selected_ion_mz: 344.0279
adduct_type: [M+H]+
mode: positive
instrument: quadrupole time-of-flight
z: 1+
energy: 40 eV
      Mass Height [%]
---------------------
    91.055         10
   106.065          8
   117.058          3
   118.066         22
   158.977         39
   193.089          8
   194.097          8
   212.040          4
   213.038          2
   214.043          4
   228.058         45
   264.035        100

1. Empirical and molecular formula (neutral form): C15H15Cl2NO2S
2. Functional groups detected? aniline nitrogen, benzene ring, aryl chloride
3. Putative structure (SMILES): CS(=O)(=O)Cc1ccccc1NCc1cc(Cl)ccc1Cl
4. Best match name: N-[(2,5-dichlorophenyl)methyl]-2-(methanesulfonylmethyl)aniline
